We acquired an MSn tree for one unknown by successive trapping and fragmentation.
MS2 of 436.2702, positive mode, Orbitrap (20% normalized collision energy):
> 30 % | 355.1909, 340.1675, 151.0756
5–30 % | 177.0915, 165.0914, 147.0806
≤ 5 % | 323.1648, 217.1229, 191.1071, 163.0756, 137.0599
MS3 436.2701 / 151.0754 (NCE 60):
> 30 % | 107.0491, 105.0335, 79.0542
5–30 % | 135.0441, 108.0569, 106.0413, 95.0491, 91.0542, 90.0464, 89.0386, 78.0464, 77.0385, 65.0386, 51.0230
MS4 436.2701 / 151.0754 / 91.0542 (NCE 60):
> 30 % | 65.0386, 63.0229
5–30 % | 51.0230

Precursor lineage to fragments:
C24H38NO6+, minus C15H27NO4 gives C9H11O2+, minus C2H4O2 gives C7H7+
Adduct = [M+NH4]+
Formula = C24H34O6
Name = Phyllanthin
Smiles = COc1cc(CC(COC)C(COC)Cc2ccc(OC)c(OC)c2)ccc1OC
